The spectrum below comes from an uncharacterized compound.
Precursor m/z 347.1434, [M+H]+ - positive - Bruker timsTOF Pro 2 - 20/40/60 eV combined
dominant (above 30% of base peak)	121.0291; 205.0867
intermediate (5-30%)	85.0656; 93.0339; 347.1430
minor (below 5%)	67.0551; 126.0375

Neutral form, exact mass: 346.1351
Write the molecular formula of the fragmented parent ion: C18H23N2O3S+
Which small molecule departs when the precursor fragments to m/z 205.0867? C6H10N2S
Give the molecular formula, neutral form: C18H22N2O3S
Count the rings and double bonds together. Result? 9
What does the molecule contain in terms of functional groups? amide, benzene ring, thiazole
Which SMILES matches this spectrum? CCc1cnc(CNC(=O)c2ccc(OCC3CCCO3)cc2)s1
